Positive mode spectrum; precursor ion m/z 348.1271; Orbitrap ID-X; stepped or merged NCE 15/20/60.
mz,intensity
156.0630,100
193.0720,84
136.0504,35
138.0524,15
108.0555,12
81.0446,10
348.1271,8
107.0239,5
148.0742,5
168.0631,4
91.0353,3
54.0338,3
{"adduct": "[M+H]+", "formula": "C13H16F3N5O3", "smiles": "Cn1c(=O)c2[nH]c(CN3CCC(O)(C(F)(F)F)C3)nc2n(C)c1=O"}
